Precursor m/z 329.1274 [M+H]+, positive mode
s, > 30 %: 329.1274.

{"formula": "C16H17ClN6", "instrument": "Orbitrap ID-X", "collision_energy": "NCE 20"}
